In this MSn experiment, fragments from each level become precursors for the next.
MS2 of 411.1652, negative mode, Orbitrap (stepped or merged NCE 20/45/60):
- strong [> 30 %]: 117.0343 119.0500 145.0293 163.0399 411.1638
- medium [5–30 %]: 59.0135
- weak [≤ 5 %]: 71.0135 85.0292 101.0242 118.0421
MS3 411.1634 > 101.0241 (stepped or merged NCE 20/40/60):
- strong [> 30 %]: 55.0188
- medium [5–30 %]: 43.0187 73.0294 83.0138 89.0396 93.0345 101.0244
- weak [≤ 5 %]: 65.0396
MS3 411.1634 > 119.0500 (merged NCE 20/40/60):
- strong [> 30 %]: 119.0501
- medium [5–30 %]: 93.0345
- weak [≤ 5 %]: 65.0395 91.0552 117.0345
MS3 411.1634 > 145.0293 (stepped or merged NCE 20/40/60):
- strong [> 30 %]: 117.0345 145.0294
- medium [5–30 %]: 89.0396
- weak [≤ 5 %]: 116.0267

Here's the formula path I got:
C20H27O9- -(C16H22O6)-> C4H5O3-
C20H27O9- -(C12H20O8)-> C8H7O-
C20H27O9- -(C11H22O7)-> C9H5O2-
Q: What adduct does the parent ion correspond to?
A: [M-H]-
Q: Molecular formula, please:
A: C20H28O9
Q: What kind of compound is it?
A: Fatty Acyls / Fatty acyl glycosides
Q: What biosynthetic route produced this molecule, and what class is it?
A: Shikimates and Phenylpropanoids / Phenylpropanoids (C6-C3)
Q: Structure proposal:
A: CC(CC(C)OC1OC(CO)C(O)C(O)C1O)OC(=O)C=Cc1ccc(O)cc1
